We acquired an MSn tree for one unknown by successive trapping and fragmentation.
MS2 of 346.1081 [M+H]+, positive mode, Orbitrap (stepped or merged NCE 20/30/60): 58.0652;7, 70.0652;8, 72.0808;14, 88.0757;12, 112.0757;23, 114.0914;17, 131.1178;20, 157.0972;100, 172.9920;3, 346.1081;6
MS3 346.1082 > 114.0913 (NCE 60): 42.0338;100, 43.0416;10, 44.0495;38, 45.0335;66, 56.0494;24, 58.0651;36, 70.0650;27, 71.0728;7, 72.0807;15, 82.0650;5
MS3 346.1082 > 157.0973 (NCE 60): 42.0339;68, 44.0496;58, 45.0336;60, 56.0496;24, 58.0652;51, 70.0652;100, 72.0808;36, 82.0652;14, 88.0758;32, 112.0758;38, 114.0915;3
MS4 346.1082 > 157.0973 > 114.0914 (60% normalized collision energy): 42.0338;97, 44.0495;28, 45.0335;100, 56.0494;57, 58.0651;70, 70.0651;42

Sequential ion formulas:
C15H22Cl2N3O2+ -(C9H10Cl2N2O)-> C6H12NO+
C15H22Cl2N3O2+ -(C8H9Cl2N)-> C7H13N2O2+ -(CHNO)-> C6H12NO+
formula	C15H21Cl2N3O2
smiles	CN1CCOC(CNC(=O)NCCc2cc(Cl)cc(Cl)c2)C1
